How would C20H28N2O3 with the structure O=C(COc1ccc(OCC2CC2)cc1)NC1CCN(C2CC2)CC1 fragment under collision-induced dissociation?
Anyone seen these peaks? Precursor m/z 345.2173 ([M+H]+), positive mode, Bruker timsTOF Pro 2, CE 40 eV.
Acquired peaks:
70.065/112 C4H8N+
80.050/34 C5H6N+
82.066/105 C5H8N+
84.081/246 C5H10N+
86.097/28 C5H12N+
94.066/28 C6H8N+
96.045/27 C5H6NO+
96.082/170 C6H10N+
99.068/32 C5H9NO+
108.081/212 C7H10N+
122.097/112 C8H12N+
123.105/215 C8H13N+
124.113/999 C8H14N+
125.084/83 C7H11NO+
139.124/43 C8H15N2+
153.104/78 C8H13N2O+
167.118/37 C9H15N2O+
177.092/69 C11H13O2+
288.160/53 C17H22NO3+
345.217/93 C20H29N2O3+
CCS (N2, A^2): 197.0
